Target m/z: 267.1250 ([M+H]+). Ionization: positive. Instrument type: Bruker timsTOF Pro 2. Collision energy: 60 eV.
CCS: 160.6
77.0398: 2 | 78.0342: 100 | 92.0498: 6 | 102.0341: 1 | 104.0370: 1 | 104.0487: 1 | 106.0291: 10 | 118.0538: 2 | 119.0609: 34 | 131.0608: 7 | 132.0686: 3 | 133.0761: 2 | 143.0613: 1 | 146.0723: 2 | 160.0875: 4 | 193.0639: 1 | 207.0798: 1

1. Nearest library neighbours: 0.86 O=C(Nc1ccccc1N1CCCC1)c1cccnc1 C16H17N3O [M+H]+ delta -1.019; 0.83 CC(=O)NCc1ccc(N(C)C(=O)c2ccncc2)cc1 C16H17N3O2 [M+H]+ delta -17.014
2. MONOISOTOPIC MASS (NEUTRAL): 266.1168
3. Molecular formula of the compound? C15H14N4O
4. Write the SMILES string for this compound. CN(C(=O)c1cccnc1)c1nc2ccccc2n1C
